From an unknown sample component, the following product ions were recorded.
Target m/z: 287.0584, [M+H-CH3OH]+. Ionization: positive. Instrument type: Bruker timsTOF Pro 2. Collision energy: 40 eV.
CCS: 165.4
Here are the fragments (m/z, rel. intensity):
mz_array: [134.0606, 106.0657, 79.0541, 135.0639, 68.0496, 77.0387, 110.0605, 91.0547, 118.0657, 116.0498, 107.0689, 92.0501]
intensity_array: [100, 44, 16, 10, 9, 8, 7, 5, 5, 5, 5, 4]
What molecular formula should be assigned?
C16H15ClN2O3
Can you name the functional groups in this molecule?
ester; amide; methoxy; aniline nitrogen; benzene ring; aryl chloride
Known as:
methyl 4-{[(3-carbamoylphenyl)methyl]amino}-2-chlorobenzoate
Structure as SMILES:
COC(=O)c1ccc(NCc2cccc(C(N)=O)c2)cc1Cl
